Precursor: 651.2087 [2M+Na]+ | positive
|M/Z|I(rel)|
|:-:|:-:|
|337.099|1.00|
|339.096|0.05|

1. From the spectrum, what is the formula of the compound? C17H18N2O2S
2. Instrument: Bruker timsTOF Pro 2
3. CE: 40 eV
4. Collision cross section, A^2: 246.2
